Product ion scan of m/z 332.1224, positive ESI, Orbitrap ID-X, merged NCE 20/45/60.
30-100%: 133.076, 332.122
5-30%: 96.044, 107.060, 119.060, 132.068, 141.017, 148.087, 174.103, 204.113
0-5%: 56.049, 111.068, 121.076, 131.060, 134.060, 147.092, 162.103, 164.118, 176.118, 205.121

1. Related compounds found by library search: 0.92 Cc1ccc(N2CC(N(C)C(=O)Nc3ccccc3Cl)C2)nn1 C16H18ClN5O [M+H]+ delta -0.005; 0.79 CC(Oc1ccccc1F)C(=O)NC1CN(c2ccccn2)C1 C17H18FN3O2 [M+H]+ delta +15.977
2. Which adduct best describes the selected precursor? [M+H]+
3. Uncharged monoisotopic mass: 331.1155
4. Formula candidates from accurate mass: C17H18FN3OS (-1.0 ppm), C11H17F4N3O4 (-1.2 ppm), C9H22N3O8P (+2.0 ppm), C18H19FNO2P (+4.2 ppm), C9H17ClF3N7O (+4.8 ppm); 28 CHNOPSFCl formulas within 5 ppm
5. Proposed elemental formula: C17H18FN3OS
6. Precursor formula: C17H19FN3OS+
7. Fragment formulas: 204.113 C11H14N3O+, 174.103 C10H12N3+, 148.087 C8H10N3+, 133.076 C8H9N2+, 132.068 C8H8N2+, 119.060 C7H7N2+, 107.060 C6H7N2+, 96.044 C5H6NO+
8. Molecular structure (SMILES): CN(C(=O)CSc1ccc(F)cc1)C1CN(c2ccccn2)C1
